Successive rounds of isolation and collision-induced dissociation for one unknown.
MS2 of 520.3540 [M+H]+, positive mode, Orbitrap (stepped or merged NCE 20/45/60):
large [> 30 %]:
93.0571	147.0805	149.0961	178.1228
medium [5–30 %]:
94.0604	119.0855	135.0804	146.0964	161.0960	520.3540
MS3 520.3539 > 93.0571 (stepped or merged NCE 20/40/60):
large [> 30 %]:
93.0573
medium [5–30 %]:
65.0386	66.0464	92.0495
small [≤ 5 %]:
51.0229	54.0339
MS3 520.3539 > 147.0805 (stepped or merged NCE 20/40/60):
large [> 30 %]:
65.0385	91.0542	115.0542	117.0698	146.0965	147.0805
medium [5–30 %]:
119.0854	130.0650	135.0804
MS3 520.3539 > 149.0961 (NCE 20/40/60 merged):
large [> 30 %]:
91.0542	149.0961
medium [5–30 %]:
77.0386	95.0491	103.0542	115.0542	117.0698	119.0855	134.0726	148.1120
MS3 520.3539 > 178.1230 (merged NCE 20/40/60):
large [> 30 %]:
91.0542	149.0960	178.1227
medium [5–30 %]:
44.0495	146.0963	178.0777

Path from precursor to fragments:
C32H46N3O3+ -(C22H35N3O2)-> C10H11O+
C32H46N3O3+ -(C22H33N3O2)-> C10H13O+
C32H46N3O3+ -(C21H30N2O2)-> C11H16NO+
FORMULA: C32H45N3O3
SMILES: COc1c(Cc2cc(CCNC)ccc2OC)cc(CCNC)cc1Cc1cc(CCNC)ccc1OC
